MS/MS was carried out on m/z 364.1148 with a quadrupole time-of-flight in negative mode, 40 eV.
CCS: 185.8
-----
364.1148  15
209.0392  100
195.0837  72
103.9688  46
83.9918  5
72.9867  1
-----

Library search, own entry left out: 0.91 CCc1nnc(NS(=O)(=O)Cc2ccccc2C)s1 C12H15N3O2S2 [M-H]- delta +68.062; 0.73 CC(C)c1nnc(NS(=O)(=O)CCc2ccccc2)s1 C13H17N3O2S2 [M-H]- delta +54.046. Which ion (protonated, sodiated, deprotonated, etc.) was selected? [M-H]-. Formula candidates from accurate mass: C13H23ClF3NO5 (+1.1 ppm), C22H17F2NO2 (-1.8 ppm), C17H23N3O2S2 (-3.0 ppm), C11H23Cl2F2N5O2 (+6.5 ppm), C16H28ClNO2S2 (-8.0 ppm); 100 CHNOPSFCl formulas within 10 ppm. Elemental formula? C17H23N3O2S2. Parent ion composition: C17H22N3O2S2-. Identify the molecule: N-[5-(cyclohexylmethyl)-1,3,4-thiadiazol-2-yl]-1-(2-methylphenyl)methanesulfonamide. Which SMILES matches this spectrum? Cc1ccccc1CS(=O)(=O)Nc1nnc(CC2CCCCC2)s1.
